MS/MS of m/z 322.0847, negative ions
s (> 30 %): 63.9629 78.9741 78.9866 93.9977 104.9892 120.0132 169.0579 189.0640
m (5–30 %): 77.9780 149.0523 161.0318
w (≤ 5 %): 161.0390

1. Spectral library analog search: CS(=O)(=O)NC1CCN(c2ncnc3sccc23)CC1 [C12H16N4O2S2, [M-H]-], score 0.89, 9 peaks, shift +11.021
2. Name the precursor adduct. [M-H]-
3. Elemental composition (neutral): C12H16F3N3O2S
4. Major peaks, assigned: 189.0640 C8H8F3N2-; 169.0579 C8H7F2N2-; 120.0132 C3H6NO2S-; 104.9892 C2H3NO2S-; 93.9977 CH4NO2S-; 78.9866 CH3O2S-; 78.9741 HNO2S-; 63.9629 O2S-
5. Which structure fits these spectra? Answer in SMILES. CS(=O)(=O)NC1CCN(c2ccc(C(F)(F)F)cn2)CC1
6. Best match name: N-{1-[5-(trifluoromethyl)pyridin-2-yl]piperidin-4-yl}methanesulfonamide
7. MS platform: Bruker timsTOF Pro 2
8. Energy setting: 60 eV
9. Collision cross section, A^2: 172.9
